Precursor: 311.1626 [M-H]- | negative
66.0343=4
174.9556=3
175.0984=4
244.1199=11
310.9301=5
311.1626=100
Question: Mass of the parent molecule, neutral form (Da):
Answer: 312.1699
Question: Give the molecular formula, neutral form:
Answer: C16H20N6O
Question: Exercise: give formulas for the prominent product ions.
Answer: 244.1199 C12H14N5O-; 175.0984 C9H11N4-; 66.0343 C4H4N-
Question: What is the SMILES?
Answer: Cc1nn(C)c(C)c1-c1cc(C(=O)NCCn2cccc2)[nH]n1
Question: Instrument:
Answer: Orbitrap ID-X
Question: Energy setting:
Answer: NCE 20
